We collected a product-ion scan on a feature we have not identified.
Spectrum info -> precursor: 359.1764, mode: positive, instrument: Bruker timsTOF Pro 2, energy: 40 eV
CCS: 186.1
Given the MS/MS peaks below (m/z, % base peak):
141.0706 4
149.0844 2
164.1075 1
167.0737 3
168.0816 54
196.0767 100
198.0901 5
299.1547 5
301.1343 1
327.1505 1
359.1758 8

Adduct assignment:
[M+H]+
What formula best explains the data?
C23H22N2O2
Structure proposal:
COc1cccc2c1N(C(=O)c1ccc(-c3ccccc3)nc1C)CCC2
Give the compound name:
8-methoxy-1-(2-methyl-6-phenylpyridine-3-carbonyl)-1,2,3,4-tetrahydroquinoline
